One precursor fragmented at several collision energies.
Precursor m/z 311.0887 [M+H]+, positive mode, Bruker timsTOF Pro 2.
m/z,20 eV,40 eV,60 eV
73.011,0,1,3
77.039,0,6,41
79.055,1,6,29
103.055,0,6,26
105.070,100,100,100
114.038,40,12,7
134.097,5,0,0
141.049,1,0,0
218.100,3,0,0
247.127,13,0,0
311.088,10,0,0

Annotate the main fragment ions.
114.038 C5H8NS+, 105.070 C8H9+, 103.055 C8H7+, 79.055 C6H7+, 77.039 C6H5+
Elemental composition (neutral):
C14H18N2O2S2
SMILES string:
Cc1cnc(CCNS(=O)(=O)Cc2ccccc2C)s1
